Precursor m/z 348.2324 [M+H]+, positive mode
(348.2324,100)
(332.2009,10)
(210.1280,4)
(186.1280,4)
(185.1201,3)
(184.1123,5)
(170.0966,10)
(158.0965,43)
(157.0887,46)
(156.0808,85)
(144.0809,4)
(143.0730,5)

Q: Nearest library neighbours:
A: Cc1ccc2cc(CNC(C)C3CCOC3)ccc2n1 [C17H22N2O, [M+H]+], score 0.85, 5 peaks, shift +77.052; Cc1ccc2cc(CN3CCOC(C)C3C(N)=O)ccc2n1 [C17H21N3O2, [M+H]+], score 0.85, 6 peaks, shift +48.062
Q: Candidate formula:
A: C24H29NO
Q: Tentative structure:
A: CC12CCC(=O)C=C1CCC1C2CCC2(C)C(c3cccnc3)=CCC12
Q: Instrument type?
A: Orbitrap ID-X
Q: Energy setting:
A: NCE 20/60/75 merged
